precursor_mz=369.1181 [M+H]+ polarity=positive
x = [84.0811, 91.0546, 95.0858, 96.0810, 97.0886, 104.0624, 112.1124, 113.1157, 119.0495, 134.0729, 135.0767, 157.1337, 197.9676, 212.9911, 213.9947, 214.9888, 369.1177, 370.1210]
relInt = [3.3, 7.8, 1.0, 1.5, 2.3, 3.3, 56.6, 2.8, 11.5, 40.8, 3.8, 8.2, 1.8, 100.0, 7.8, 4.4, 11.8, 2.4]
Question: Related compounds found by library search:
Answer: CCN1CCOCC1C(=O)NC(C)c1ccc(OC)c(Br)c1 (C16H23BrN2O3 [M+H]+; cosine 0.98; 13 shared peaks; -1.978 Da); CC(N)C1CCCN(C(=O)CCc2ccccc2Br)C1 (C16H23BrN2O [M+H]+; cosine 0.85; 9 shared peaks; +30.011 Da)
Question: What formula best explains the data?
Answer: C17H25BrN2O2
Question: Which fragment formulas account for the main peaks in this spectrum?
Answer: 212.9911 C9H10BrO+; 157.1337 C8H17N2O+; 134.0729 C9H10O+; 112.1124 C7H14N+; 91.0546 C7H7+
Question: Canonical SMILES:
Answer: COc1ccc(C(C)NC(=O)C2NCCCC2(C)C)cc1Br
Question: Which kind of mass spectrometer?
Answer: Bruker timsTOF Pro 2
Question: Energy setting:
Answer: stepped 20/40/60 eV
Question: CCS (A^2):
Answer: 189.1
